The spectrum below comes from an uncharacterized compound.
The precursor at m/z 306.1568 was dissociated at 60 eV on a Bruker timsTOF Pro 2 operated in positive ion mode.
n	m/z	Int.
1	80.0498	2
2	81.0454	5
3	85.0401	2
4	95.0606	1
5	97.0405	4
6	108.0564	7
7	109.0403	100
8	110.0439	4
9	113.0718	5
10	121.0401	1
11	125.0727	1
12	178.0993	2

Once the [M+H]+ adduct is accounted for, M = 306.1568 - 1.0073 = 305.1495 Da.
Mass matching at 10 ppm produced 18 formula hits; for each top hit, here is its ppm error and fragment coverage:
C11H20FN5O4 -1.3 ppm, 99%
C14H19N5O3 +2.4 ppm, 100%
C12H24N3O4P -3.0 ppm, 99%
C11H23N5O3S -8.6 ppm, 99%
Since C14H19N5O3 explains more fragment intensity than any rival, it was chosen (+2.4 ppm, RDBE 8).
Main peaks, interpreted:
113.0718 C5H9N2O+, loss of C9H11N3O2
109.0403 C5H5N2O+, loss of C9H15N3O2
108.0564 C5H6N3+, loss of C9H14N2O3
97.0405 C4H5N2O+, loss of C10H15N3O2
81.0454 C4H5N2+, loss of C10H15N3O3
The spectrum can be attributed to N-[(3S,4S)-4-[(1-ethyl-1H-pyrazol-4-yl)oxy]oxolan-3-yl]-4-methyl-1H-pyrazole-3-carboxamide, C14H19N5O3, CCn1cc(OC2COCC2NC(=O)c2n[nH]cc2C)cn1.
